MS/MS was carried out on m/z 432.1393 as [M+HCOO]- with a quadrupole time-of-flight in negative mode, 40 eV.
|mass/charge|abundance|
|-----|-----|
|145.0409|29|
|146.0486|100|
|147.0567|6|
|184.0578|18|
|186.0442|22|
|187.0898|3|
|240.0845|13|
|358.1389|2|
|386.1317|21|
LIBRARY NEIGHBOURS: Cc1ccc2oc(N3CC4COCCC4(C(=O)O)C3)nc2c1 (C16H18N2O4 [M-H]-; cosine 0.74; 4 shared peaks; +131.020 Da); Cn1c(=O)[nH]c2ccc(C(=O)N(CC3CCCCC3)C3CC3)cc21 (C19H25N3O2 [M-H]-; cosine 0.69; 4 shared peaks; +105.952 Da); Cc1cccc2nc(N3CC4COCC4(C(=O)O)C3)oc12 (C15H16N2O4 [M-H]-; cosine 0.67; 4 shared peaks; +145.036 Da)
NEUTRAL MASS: 387.1394
CANDIDATE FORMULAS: C13H26ClN3O8 (+0.7 ppm), C20H19F2N3O3 (+4.3 ppm), C25H22ClNO (+5.4 ppm), C12H18F5N7O2 (-8.1 ppm), C17H26NO7P (-9.3 ppm); 109 CHNOPSFCl formulas within 10 ppm
FORMULA: C20H19F2N3O3
FRAGMENTS: 386.1317 C20H18F2N3O3-, 146.0486 C8H6N2O-, 145.0409 C8H5N2O-
NEUTRAL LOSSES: CH2O2 (formic acid from the adduct) to 386.1317
SMILES: C1(Nc2ccc3c(c2)CC(=O)N3)CCCN(c2ccc(OC(F)F)cc2)C1=O
